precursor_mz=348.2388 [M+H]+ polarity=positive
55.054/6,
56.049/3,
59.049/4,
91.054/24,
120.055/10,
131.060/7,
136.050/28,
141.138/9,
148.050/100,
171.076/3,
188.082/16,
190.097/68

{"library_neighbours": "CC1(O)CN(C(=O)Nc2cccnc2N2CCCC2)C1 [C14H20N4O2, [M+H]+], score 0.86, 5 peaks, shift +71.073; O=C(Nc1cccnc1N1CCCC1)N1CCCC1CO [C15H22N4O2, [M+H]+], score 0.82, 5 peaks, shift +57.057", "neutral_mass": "347.2321", "candidate_formulas": "C18H37NOS2 (-0.4 ppm), C13H30ClN9 (+0.7 ppm), C18H29N5O2 (-1.7 ppm), C13H29F4N5O (+2.0 ppm), C17H33NO6 (+2.1 ppm)", "formula": "C18H29N5O2", "groups": "alcohol, tertiary amine, urea, pyridine, piperazine, pyrrolidine", "smiles": "CC(C)(O)CN1CCN(C(=O)Nc2cccnc2N2CCCC2)CC1", "instrument": "Orbitrap ID-X", "collision_energy": "NCE 60%"}
